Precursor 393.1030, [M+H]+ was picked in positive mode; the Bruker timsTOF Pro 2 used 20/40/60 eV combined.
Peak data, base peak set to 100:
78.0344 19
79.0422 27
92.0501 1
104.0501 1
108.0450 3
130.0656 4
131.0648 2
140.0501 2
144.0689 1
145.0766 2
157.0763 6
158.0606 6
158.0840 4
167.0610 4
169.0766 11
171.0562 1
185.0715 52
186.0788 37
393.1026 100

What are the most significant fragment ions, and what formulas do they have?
186.0788 C11H10N2O+, 185.0715 C11H9N2O+, 169.0766 C11H9N2+, 79.0422 C5H5N+, 78.0344 C5H4N+
Loss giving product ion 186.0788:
C9H7N2O2S
Neutral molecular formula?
C20H16N4O3S
Functional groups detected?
aniline nitrogen; sulfonamide; benzene ring; pyridine; pyrazole
SMILES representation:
O=S(=O)(Nc1ccc(Oc2ccccn2)cc1)c1cnn(-c2ccccc2)c1
